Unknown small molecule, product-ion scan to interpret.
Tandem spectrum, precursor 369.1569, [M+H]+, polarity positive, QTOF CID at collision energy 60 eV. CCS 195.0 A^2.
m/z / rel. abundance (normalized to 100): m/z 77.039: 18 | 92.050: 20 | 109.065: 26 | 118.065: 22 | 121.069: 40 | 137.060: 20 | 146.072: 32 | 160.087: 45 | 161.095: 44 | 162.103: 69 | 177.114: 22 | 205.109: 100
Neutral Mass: 368.1485
Precursor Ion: C19H21N4O4+
Fragments: 205.109 C10H13N4O+, 162.103 C9H12N3+, 160.087 C9H10N3+
Diagnostic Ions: 77.039 = phenyl
Formula: C19H20N4O4
Rdbe: 12
Groups: carboxylic acid; amide; methoxy; benzene ring; pyridine; pyrazole
Name: 2-(4-methoxyphenyl)-2-({1,3,6-trimethyl-1H-pyrazolo[3,4-b]pyridin-4-yl}formamido)acetic acid
Smiles: COc1ccc(C(NC(=O)c2cc(C)nc3c2c(C)nn3C)C(=O)O)cc1
